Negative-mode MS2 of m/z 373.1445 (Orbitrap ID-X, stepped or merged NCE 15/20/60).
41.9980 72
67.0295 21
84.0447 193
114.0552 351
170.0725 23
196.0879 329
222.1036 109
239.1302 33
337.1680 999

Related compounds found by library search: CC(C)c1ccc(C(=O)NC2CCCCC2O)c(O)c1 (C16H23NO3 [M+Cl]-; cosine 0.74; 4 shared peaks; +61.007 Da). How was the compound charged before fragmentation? [M+Cl]-. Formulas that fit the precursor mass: C16H23FN4O3 (-0.9 ppm), C11H24ClFN8O (+1.6 ppm), C19H22N4O2 (+2.4 ppm), C9H23FN10OS (-3.0 ppm), C15H27FO7 (+3.0 ppm); 20 CHNOPSFCl formulas within 5 ppm. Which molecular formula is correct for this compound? C16H23FN4O3. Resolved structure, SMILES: CC(C)c1nc(N2CCN(C(=O)C3CCOC3)CC2)[nH]c(=O)c1F.
